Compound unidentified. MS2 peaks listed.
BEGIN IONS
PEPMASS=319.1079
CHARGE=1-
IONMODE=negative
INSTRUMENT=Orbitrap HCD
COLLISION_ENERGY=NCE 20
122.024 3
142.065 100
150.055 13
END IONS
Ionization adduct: [M-H]-
Neutral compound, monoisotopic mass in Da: 320.1161
Precursor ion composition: C19H15N2O3-
Identify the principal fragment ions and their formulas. 150.055 C8H8NO2-; 142.065 C10H8N-; 122.024 C6H4NO2-
Write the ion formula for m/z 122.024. C6H4NO2-
Identify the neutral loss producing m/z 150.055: C11H7NO
From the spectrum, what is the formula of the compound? C19H16N2O3
Total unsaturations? 13
Substructures: urea, benzene ring
Assigned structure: O=C(Nc1ccc2c(c1)OCCO2)Nc1cccc2ccccc12
What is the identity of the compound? N-(2,3-dihydro-1,4-benzodioxin-6-yl)-N'-(1-naphthyl)urea
